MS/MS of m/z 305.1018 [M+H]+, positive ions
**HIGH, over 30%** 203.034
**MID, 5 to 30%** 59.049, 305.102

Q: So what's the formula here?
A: C16H16O6
Q: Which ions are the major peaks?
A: 203.034 C11H7O4+, 59.049 C3H7O+
Q: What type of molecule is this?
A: Phenylpropanoids and polyketides > Coumarins and derivatives
Q: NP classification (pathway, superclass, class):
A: Shikimates and Phenylpropanoids > Coumarins > Furocoumarins
Q: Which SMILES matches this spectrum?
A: CC(C)(O)C(O)COc1c2ccoc2cc2oc(=O)ccc12
Q: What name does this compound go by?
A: Oxypeucedanin
Q: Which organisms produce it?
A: Prangos pabularia, Prangos latiloba, Prangos bucharica, Angelica dahurica, among others
Q: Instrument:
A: Orbitrap ID-X
Q: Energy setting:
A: NCE 30
